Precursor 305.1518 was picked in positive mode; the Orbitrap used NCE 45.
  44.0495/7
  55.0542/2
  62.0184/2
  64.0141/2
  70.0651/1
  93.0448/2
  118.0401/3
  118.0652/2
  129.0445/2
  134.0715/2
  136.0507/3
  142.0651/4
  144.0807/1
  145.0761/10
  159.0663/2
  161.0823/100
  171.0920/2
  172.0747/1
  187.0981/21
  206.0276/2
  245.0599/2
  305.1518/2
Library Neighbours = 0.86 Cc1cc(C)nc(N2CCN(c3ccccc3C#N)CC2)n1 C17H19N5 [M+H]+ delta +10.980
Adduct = [M+H]+
Formula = C17H16N6
Groups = aniline nitrogen; nitrile; benzene ring; piperazine; pyrimidine
Smiles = N#Cc1ccccc1N1CCN(c2ncnc3[nH]ccc23)CC1
